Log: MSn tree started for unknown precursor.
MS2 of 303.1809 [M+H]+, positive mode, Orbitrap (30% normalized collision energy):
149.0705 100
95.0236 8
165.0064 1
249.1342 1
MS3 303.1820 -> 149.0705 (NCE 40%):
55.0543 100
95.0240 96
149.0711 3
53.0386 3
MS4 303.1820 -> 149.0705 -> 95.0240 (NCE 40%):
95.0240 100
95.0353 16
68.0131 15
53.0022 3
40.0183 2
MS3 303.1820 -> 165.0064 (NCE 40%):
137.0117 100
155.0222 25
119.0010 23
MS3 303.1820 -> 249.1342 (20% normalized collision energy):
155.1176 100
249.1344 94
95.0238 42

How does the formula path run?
C16H23N4O2+ -(C8H14N2O)-> C8H9N2O+ -(C4H6)-> C4H3N2O+
C16H23N4O2+ -(C4H6)-> C12H17N4O2+
Question: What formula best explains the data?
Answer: C16H22N4O2
Question: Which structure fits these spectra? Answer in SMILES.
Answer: CN1CC2C(CCCN2C(=O)c2cnn(C3CCC3)c2)C1=O
